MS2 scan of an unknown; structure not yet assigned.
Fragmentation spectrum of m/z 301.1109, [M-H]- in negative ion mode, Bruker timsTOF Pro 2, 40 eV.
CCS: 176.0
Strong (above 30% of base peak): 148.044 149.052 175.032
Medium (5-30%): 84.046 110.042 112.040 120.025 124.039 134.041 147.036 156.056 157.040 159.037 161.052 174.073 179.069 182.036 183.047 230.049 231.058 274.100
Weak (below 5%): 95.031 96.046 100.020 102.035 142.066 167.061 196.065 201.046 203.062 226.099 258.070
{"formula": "C15H15FN4O2", "rdbe": "10", "groups": "amide; lactam; benzene ring; pyrazole; aryl fluoride", "smiles": "CN1CC(C(=O)Nc2cnn(-c3ccccc3F)c2)CC1=O"}
